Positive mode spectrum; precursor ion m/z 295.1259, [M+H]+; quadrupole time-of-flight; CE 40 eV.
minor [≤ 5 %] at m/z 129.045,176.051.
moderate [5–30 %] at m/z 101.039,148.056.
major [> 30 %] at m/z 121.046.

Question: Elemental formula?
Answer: C15H16F2N2O2
Question: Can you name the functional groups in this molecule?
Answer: alcohol, tertiary amine, benzene ring, pyrrolidine, aryl fluoride
Question: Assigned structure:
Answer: c1cc(F)ccc1-c1nc(CN2CC(F)CC2CO)co1
Question: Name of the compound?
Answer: [(2S,4S)-4-fluoro-1-{[2-(4-fluorophenyl)-1,3-oxazol-4-yl]methyl}pyrrolidin-2-yl]methanol
